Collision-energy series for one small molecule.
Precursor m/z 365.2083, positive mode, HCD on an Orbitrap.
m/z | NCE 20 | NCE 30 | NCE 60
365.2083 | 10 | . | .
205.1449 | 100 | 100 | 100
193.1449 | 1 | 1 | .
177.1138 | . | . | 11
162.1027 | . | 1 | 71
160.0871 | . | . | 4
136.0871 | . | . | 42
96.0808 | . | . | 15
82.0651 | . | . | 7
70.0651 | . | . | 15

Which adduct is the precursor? [M+H]+. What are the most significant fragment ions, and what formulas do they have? 205.1449 C11H17N4+, 177.1138 C9H13N4+, 162.1027 C9H12N3+, 136.0871 C7H10N3+, 96.0808 C6H10N+, 70.0651 C4H8N+. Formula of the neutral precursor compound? C20H24N6O. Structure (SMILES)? c1ccc(-c2noc(CCN3CCCC(c4n[nH]c(C5CC5)n4)C3)n2)cc1.
